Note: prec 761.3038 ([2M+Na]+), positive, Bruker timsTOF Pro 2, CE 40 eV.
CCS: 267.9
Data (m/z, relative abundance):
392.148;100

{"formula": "C21H23NO5", "fragments": "392.148 C21H23NNaO5+"}
